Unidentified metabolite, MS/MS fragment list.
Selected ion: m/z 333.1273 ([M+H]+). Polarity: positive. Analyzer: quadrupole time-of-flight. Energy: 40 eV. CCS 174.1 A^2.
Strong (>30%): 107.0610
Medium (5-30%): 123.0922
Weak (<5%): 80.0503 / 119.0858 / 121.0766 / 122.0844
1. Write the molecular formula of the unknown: C17H20N2O3S
2. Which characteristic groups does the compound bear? sulfonamide, benzene ring, pyridine
3. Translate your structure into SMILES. C1c2cccc(S(=O)(=O)N(CC)c3cccnc3)c2OC1(C)C
